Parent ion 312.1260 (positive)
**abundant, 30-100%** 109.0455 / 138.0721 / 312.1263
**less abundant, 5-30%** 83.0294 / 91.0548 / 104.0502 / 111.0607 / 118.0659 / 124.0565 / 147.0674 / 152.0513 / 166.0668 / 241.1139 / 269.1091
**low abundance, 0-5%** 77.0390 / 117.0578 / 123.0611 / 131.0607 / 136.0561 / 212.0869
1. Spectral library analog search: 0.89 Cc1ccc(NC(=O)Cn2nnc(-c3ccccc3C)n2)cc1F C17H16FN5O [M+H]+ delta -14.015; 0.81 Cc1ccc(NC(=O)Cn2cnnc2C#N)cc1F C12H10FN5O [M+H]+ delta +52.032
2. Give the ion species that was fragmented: [M+H]+
3. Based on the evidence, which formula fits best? C16H14FN5O
4. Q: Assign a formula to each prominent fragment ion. 166.0668 C9H9FNO+; 152.0513 C8H7FNO+; 138.0721 C8H9FN+; 136.0561 C8H7FN+; 124.0565 C7H7FN+; 111.0607 C7H8F+; 109.0455 C7H6F+; 91.0548 C7H7+
5. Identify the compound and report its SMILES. Cc1ccc(F)cc1NC(=O)Cn1nnc(-c2ccccc2)n1
6. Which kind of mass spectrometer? Bruker timsTOF Pro 2
7. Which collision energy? stepped 20/40/60 eV
8. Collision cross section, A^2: 177.4
